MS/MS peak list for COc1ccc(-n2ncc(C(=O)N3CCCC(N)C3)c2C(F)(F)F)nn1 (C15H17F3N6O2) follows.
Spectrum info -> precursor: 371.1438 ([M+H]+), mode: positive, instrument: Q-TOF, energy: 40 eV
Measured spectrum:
s (>30%): 271.0443 [C10H6F3N4O2+]. m (5-30%): 200.0201 / 334.1124 [C15H14F2N5O2+]. w (<5%): 163.0123 [C5H2F3N2O+] / 354.1178 [C15H15F3N5O2+].
Ion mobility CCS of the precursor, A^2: 187.8
